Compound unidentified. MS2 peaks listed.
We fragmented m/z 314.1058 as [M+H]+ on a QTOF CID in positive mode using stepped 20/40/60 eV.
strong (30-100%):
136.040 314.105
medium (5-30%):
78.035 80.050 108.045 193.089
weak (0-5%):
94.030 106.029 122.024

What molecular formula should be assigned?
C15H12FN5O2
Structure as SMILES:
COc1ncccc1C(=O)Nc1cc(-c2nc[nH]n2)ccc1F
